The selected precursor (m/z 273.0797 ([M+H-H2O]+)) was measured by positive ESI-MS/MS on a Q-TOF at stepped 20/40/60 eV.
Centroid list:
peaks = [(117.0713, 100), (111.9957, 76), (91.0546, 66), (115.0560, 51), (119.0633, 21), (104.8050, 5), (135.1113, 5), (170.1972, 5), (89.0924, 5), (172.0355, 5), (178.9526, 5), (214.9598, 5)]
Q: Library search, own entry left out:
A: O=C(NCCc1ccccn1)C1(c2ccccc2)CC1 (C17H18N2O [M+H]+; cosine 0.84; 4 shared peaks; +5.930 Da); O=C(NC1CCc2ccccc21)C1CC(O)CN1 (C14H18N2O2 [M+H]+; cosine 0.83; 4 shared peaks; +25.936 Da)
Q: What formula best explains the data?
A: C15H15ClN2O2
Q: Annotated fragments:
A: 117.0713 C9H9+; 115.0560 C9H7+; 111.9957 C5H3ClN+; 91.0546 C7H7+
Q: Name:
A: 5-chloro-N-(3-hydroxy-2-phenylpropyl)pyridine-2-carboxamide
Q: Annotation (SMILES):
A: O=C(NCC(CO)c1ccccc1)c1ccc(Cl)cn1
